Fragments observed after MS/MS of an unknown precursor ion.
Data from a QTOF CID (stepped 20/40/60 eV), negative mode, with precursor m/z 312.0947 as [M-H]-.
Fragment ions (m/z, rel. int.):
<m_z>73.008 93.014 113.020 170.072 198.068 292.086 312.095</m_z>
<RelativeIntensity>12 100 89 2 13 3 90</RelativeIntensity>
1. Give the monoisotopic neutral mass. 313.1027
2. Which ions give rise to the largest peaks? 198.068 C11H8N3O-; 113.020 C6H3F2-; 93.014 C6H2F-
3. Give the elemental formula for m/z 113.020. C6H3F2-
4. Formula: C17H13F2N3O
5. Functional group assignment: amide, benzene ring, imidazole, aryl fluoride
6. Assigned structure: Cn1ccnc1-c1cccc(NC(=O)c2ccc(F)cc2F)c1
